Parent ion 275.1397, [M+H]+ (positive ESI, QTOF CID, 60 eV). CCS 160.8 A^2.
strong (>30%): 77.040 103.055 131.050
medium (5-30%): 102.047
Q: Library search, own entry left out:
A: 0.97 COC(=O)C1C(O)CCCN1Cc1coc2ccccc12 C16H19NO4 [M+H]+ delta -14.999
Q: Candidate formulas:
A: C15H18N2O3 (+2.5 ppm), C13H20F2N2S (+3.3 ppm), C13H23O4P (-3.5 ppm), C12H22ClF3O (+4.7 ppm), C10H19ClN6O (+5.6 ppm); 19 CHNOPSFCl formulas within 10 ppm
Q: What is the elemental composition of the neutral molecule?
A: C15H18N2O3
Q: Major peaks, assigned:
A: 131.050 C9H7O+, 103.055 C8H7+, 77.040 C6H5+
Q: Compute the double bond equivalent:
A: 8
Q: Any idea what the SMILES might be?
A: CC1OCCN(Cc2coc3ccccc23)C1C(N)=O
